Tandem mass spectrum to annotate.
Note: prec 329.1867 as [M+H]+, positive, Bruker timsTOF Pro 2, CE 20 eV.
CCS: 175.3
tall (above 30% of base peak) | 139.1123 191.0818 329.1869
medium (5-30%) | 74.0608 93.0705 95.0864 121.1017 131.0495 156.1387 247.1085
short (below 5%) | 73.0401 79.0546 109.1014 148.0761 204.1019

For [M+H]+ the neutral molecule weighs 329.1867 - 1.0073 = 328.1794.
Got 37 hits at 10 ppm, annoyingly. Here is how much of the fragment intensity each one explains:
C19H24N2O3 +2.2 ppm, 92%
C13H25N6O2P +5.4 ppm, 87%
C12H21FN8O2 +6.9 ppm, 87%
We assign C19H24N2O3, which fits the MS/MS peaks best (+2.2 ppm; RDBE = 9).
The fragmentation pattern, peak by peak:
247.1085 C13H15N2O3+, loss of C6H10
191.0818 C10H11N2O2+, loss of C9H14O
156.1387 C9H18NO+, loss of C10H7NO2
139.1123 C9H15O+, loss of C10H10N2O2
121.1017 C9H13+, loss of C10H12N2O3
The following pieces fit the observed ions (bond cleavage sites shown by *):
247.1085 *OCCC(*)NC(=O)NCc1coc2ccccc12
191.0818 *NC(=O)NCc1coc2ccccc12
156.1387 *NC1CCOC2(CCCC2)C1
139.1123 *C1CCOC2(CCCC2)C1
With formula C19H24N2O3, the structure that explains the spectrum is O=C(NCc1coc2ccccc12)NC1CCOC2(CCCC2)C1.
